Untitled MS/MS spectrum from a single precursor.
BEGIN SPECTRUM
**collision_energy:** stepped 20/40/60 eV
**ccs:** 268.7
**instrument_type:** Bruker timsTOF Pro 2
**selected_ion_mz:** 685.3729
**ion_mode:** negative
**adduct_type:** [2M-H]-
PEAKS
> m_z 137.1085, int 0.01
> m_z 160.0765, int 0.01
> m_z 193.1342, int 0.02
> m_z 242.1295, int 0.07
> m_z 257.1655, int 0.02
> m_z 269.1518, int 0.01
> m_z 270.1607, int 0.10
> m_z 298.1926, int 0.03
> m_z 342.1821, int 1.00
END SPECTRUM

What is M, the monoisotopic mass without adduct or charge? 343.1896
Precursor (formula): C38H49N6O6-
Interpreted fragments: 342.1821 C19H24N3O3-; 270.1607 C16H20N3O-; 242.1295 C14H16N3O-
Assignment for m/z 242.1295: C14H16N3O-
What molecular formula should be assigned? C19H25N3O3
In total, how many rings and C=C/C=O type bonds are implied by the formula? 9
Substructures: carboxylic acid; amide; benzene ring; pyrazole
Translate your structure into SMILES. Cc1nn(C(C)(C)C)cc1C(=O)N(Cc1ccccc1)C(C)C(=O)O
